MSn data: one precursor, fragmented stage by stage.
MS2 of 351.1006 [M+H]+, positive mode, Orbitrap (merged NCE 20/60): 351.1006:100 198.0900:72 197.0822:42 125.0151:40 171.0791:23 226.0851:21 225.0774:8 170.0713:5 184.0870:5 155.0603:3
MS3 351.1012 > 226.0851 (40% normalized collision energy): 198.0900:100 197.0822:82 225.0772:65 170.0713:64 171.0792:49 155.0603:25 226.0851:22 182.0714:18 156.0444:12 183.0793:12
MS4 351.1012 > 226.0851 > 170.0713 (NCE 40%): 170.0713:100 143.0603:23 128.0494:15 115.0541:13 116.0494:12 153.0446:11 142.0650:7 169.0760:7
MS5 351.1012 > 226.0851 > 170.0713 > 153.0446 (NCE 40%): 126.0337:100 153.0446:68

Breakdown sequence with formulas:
C19H16ClN4O+ -(C7H6Cl)-> C12H10N4O+
1. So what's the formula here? C19H15ClN4O
2. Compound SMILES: Nc1n[nH]c2cc(-c3ccc(=O)n(Cc4cccc(Cl)c4)c3)ccc12
